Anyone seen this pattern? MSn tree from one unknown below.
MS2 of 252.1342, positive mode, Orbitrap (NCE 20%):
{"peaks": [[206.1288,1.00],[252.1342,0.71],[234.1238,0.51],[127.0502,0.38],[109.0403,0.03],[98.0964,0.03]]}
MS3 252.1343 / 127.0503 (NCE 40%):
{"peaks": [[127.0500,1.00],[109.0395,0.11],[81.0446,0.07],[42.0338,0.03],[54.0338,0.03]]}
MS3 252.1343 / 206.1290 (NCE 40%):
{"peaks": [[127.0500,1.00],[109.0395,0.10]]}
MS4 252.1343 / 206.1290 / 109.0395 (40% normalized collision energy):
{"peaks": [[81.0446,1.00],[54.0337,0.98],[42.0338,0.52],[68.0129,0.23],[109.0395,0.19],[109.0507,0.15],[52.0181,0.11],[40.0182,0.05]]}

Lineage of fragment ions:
C12H18N3O3+, minus CH2O2 gives C11H16N3O+, minus C6H11N gives C5H5N2O+
Q: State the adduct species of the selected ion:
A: [M+H]+
Q: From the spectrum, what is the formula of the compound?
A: C12H17N3O3
Q: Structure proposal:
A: Cn1cnc(C(=O)N2CCCC(C)(C(=O)O)C2)c1
